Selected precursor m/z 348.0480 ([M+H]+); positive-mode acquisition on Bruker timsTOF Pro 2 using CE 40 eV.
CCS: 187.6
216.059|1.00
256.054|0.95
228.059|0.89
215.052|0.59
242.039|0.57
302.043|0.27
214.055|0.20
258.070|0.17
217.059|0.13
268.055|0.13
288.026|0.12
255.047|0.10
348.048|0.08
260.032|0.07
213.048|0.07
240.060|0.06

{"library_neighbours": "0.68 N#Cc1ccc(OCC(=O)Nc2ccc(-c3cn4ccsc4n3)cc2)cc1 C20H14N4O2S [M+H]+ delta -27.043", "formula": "C15H13N3O3S2", "precursor_ion": "C15H14N3O3S2+", "fragments": "302.043 C14H12N3OS2+, 256.054 C13H10N3OS+, 242.039 C12H8N3OS+, 228.059 C12H10N3S+, 216.059 C11H10N3S+", "smiles": "O=C(O)CSCC(=O)Nc1ccc(-c2cn3ccsc3n2)cc1"}
